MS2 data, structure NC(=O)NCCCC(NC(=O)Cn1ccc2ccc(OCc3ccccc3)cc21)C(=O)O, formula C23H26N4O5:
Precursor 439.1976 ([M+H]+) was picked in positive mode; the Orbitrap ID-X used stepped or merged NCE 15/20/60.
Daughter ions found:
s over 30%: 91.054 [C7H7+], 236.107 [C16H14NO+], 422.171 [C23H24N3O5+]. m 5 to 30%: 146.060 [C9H8NO+], 158.060 [C10H8NO+]. w up to 5%: 65.038, 70.065 [C4H8N+], 116.070 [C5H10NO2+].
